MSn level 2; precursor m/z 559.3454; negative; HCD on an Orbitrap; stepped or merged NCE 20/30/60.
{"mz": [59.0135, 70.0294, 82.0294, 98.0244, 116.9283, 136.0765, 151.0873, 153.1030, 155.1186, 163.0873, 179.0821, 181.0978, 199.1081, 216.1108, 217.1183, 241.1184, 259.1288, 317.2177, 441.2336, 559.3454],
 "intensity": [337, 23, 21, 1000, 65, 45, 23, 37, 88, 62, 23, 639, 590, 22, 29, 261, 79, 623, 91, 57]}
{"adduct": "[M-H]-", "neutral_mass": "560.3534", "precursor_ion": "C25H47N6O8-", "fragments": "199.1081 C9H15N2O3-; 181.0978 C9H13N2O2-; 98.0244 C4H4NO2-", "formula": "C25H48N6O8", "rdbe": "5", "class": "Carboxylic acids and derivatives / Carboxylic acid derivatives", "np_class": "Fatty acids / Fatty amides / N-acyl amines", "groups": "amide; primary amine", "smiles": "C(N)CCCCN(O)C(=O)CCC(=O)NCCCCCN(O)C(=O)CCC(=O)NCCCCCN(O)C(C)=O", "name": "deferoxamine"}
